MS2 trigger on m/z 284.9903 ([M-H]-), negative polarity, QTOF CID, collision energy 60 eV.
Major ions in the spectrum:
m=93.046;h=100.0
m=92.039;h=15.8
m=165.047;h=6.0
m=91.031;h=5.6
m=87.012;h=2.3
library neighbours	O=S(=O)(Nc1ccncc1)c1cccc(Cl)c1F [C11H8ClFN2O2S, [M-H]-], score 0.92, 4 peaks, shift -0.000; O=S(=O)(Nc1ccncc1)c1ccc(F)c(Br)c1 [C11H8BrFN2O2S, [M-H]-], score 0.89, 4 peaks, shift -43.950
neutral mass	285.9979
candidate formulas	C10H8FN2O3PS (-0.5 ppm), C11H8ClFN2O2S (-1.1 ppm), C8H11FO6S2 (-1.9 ppm), C8H8F2O7S (+5.9 ppm); 60 CHNOPSFCl formulas within 10 ppm
formula	C11H8ClFN2O2S
fragments	93.046 C5H5N2-
smiles	O=S(=O)(Nc1ccncc1)c1cc(F)cc(Cl)c1
